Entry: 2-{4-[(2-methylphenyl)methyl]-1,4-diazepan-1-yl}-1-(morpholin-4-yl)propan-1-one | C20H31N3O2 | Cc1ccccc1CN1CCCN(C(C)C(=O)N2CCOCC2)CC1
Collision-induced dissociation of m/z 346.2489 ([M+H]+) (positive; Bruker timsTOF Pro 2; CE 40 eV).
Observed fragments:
105.070 (100), 231.186 (70), 98.096 (10), 162.129 (9), 174.129 (9), 160.112 (9), 148.112 (8), 125.108 (8), 86.096 (6), 100.076 (6), 99.092 (6), 127.123 (5)
CCS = 181.1
